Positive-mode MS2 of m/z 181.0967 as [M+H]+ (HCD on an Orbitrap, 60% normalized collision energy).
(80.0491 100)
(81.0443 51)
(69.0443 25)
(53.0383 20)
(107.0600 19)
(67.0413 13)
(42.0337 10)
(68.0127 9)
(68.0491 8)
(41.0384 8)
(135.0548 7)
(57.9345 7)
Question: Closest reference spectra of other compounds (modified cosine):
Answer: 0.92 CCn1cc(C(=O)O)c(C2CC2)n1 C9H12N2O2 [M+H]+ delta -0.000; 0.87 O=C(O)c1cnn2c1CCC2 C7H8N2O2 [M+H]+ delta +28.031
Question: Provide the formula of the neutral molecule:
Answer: C9H12N2O2
Question: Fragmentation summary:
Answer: 135.0548 C7H7N2O+; 107.0600 C6H7N2+; 81.0443 C4H5N2+; 80.0491 C5H6N+; 69.0443 C3H5N2+; 41.0384 C3H5+
Question: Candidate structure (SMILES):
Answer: CCn1ncc(C(=O)O)c1C1CC1
